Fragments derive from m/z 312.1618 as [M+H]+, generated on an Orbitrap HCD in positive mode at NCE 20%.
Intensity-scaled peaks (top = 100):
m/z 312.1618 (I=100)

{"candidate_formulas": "C9H19F6N5 (+0.2 ppm), C13H23F2NO5 (+0.3 ppm), C17H18FN5 (-0.3 ppm), C11H26ClN5OS (-0.4 ppm), C13H27Cl2N3O (+4.5 ppm); 12 CHNOPSFCl formulas within 5 ppm", "formula": "C17H18FN5"}
